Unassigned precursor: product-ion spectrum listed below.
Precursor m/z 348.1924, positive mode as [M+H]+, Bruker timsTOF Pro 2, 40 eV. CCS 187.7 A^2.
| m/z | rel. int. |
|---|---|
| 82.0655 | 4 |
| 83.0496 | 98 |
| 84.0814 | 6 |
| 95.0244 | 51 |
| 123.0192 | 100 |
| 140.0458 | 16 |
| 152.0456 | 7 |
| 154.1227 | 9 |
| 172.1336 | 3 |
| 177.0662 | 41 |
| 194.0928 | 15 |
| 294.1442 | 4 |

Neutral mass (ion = [M+H]+): 348.1924 - 1.0073 = 347.1851 Da.
Got 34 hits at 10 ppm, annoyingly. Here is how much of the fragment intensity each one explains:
C18H25N3O4 +1.8 ppm, 100%
C12H26N7O3P +4.8 ppm, 88%
C11H22FN9O3 +6.2 ppm, 88%
C14H21N9O2 +9.5 ppm, 100%
Product-ion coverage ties C18H25N3O4 with C14H21N9O2; formula assigned as C18H25N3O4 (+1.8 ppm, RDBE 8).
Observed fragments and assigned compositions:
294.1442 C14H20N3O4+, loss of C4H6
194.0928 C9H12N3O2+, loss of C9H14O2
177.0662 C9H9N2O2+, loss of C9H17NO2
154.1227 C9H16NO+, loss of C9H10N2O3
152.0456 C6H6N3O2+, loss of C12H20O2
123.0192 C5H3N2O2+, loss of C13H23NO2
95.0244 C4H3N2O+, loss of C14H23NO3
84.0814 C5H10N+, loss of C13H16N2O4
83.0496 C5H7O+, loss of C13H19N3O3
Our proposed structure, CCC1CN(C(=O)c2cnc(OCC3CC3)cn2)CC2(CCOC2)O1, matches the formula C18H25N3O4.
